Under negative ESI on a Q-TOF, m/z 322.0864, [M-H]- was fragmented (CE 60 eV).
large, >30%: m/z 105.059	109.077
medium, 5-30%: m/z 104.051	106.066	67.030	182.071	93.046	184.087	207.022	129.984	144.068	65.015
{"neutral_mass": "323.0940", "formula": "C14H17N3O4S", "groups": "carboxylic acid; aniline nitrogen; sulfonamide; benzene ring; pyrazole", "smiles": "Cc1cc(NS(=O)(=O)c2cnn(C(C)C)c2)ccc1C(=O)O", "name": "2-methyl-4-[1-(propan-2-yl)-1H-pyrazole-4-sulfonamido]benzoic acid"}
